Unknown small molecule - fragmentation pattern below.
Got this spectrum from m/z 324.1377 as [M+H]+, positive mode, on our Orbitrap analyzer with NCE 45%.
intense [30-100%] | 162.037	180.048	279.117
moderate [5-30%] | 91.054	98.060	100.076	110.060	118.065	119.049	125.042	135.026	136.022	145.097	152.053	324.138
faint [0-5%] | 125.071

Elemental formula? C15H21N3O3S. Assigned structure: NC(=O)C1(O)CCN(C(=O)c2scnc2C2CCCC2)CC1.
